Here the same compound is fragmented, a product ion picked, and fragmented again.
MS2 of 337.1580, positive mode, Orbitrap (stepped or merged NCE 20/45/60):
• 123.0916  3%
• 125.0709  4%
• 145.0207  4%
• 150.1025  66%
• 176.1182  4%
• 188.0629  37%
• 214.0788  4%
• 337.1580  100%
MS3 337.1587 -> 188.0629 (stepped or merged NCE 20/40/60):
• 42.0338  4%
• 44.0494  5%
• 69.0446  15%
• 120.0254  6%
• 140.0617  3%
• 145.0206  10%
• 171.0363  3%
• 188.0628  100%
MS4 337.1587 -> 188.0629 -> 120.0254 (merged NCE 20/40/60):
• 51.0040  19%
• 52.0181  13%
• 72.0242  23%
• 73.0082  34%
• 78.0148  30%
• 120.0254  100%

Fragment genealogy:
C15H19F2N6O+ -(C8H11N3)-> C7H8F2N3O+
ADDUCT: [M+H]+
FORMULA: C15H18F2N6O
NAME: 6-(difluoromethyl)-2-[4-(4,6-dimethylpyrimidin-2-yl)piperazin-1-yl]-3,4-dihydropyrimidin-4-one
SMILES: Cc1cc(C)nc(N2CCN(c3nc(C(F)F)cc(=O)[nH]3)CC2)n1
